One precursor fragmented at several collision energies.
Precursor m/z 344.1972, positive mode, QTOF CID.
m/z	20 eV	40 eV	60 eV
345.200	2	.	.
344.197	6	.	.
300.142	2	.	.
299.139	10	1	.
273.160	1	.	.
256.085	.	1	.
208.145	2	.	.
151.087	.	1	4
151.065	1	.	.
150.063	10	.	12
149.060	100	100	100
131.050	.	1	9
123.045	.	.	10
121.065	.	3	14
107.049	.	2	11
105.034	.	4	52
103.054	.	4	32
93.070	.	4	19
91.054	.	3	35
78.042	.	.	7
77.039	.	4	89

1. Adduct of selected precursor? [M+H]+
2. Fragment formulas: 149.060 C9H9O2+, 121.065 C8H9O+, 107.049 C7H7O+, 105.034 C7H5O+, 103.054 C8H7+, 93.070 C7H9+, 91.054 C7H7+, 77.039 C6H5+
3. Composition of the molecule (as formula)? C19H25N3O3
4. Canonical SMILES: c1(C(C)C)cc(C(=O)N(CC)Cc2cccc3c2OCCO3)nn1C
